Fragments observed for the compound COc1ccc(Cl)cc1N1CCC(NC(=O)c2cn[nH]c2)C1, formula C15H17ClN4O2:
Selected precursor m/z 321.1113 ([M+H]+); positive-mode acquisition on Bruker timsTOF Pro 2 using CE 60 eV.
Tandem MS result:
95.025;100,104.050;17,126.996;4,132.045;4,139.019;4,147.069;7,154.006;46,160.077;6,167.014;56,180.022;7,194.038;42,210.069;5
CCS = 175.5
